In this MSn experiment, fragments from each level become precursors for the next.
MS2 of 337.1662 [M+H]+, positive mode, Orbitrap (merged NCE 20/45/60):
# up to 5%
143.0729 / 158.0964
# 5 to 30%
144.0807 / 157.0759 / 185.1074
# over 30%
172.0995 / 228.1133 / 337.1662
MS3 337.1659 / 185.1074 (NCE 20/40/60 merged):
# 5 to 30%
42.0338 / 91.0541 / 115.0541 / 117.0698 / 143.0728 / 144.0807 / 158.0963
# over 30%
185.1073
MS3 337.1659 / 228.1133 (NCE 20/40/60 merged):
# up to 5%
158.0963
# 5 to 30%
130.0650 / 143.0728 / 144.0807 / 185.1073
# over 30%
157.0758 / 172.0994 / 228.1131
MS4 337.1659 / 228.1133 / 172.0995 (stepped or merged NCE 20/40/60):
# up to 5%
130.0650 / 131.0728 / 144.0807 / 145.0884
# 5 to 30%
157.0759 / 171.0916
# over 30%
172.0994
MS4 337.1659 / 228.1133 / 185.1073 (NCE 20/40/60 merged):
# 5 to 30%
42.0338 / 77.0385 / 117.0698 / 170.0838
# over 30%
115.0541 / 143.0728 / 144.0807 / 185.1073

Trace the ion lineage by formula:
C19H21N4O2+, minus C7H8N2O2 gives C12H13N2+
C19H21N4O2+, minus C6H7NO gives C13H14N3O+, minus C2H2NO gives C11H12N2+
C19H21N4O2+, minus C6H7NO gives C13H14N3O+, minus CHNO gives C12H13N2+
1. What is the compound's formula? C19H20N4O2
2. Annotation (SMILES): c1(C(=O)NCCc2ccc(-c3ccnn3C)cc2)cc(C2CC2)on1
3. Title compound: 5-cyclopropyl-N-{2-[4-(1-methyl-1H-pyrazol-5-yl)phenyl]ethyl}-1,2-oxazole-3-carboxamide
